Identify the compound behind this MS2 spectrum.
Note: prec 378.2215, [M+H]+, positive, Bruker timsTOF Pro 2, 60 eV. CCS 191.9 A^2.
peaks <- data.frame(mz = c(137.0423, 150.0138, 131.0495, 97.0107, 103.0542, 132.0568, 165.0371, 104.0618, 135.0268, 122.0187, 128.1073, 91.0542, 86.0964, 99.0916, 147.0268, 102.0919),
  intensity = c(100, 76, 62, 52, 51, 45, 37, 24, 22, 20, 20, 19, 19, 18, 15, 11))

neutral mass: 377.2137
precursor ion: C20H32N3O2S+
fragments: 165.0371 C9H9OS+; 137.0423 C8H9S+; 97.0107 C5H5S+
formula: C20H31N3O2S
rdbe: 7
groups: amide, tertiary amine, piperazine, morpholine, thiophene
smiles: CCN1CCOC(CN2CCN(C(=O)C3CC3c3sccc3C)CC2)C1
